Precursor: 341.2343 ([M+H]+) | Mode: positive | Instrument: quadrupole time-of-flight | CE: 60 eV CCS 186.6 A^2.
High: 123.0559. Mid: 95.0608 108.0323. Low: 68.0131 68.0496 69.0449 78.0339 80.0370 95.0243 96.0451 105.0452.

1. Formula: C20H28N4O
2. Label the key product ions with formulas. 123.0559 C6H7N2O+, 95.0608 C5H7N2+, 68.0496 C4H6N+
3. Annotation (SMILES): CCc1c(C(=O)N2CCC(Nc3ccccc3)C2)cnn1C(C)(C)C
